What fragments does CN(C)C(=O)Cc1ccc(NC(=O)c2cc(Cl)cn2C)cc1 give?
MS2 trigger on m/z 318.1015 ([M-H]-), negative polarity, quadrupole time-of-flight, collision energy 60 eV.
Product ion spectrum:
| mz | height | Annotation |
| :-: | :-: | :-: |
| 102.0350 | 4 | C7H4N- |
| 114.0115 | 100 | C5H5ClN- |
| 118.0317 | 7 | C7H4NO- |
| 118.0419 | 6 |  |
| 130.0302 | 4 | C8H4NO- |
| 131.0376 | 3 | C5H8ClN2- |
| 158.0250 | 44 | C9H4NO2- |
| 172.0401 | 4 | C10H6NO2- |
| 246.0544 | 2 |  |
